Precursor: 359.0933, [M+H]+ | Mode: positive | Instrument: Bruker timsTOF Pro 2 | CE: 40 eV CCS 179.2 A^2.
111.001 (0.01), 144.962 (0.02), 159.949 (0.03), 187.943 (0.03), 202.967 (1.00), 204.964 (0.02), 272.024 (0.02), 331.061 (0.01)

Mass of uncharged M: 358.0851
Formula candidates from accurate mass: C20H19FOS2 (-0.3 ppm), C16H20Cl2N2O3 (+2.6 ppm), C10H15ClN10OS (+5.8 ppm), C16H19FO6S (-7.3 ppm), C17H15ClN4O3 (+7.7 ppm); 127 CHNOPSFCl formulas within 10 ppm
What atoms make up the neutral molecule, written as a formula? C16H20Cl2N2O3
Any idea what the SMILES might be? COc1cc(Cl)c(Cl)cc1C(=O)N1CCC(N2CCOCC2)C1
Which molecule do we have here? 4-[1-(4,5-dichloro-2-methoxybenzoyl)pyrrolidin-3-yl]morpholine
